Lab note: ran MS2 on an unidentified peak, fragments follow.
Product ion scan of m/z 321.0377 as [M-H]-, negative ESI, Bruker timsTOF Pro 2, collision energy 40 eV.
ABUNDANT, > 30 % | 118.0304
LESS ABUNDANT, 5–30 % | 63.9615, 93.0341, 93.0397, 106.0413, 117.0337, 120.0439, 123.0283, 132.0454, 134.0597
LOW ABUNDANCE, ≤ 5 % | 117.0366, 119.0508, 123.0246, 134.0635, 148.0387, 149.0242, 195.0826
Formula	C14H14N2O3S2
Smiles	Cc1ccc(CNS(=O)(=O)Cc2noc3ccccc23)s1
